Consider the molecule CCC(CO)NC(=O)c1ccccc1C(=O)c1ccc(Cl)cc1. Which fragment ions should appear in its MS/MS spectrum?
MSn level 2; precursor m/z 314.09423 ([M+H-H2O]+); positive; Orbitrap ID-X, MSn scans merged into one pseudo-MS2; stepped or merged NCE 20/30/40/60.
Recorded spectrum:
51.02286   0.08 <C4H3+>
75.02278   0.11 <C6H3+>
76.01803   0.04
100.01800   0.05 <C7H2N+>
102.03369   0.08 <C7H4N+>
120.04424   0.09 <C7H6NO+>
130.02857   0.62 <C8H4NO+>
163.98962   0.10
164.00088   0.03
242.03659   1.00 <C14H9ClNO+>
314.09408   0.20 <C18H17ClNO2+>
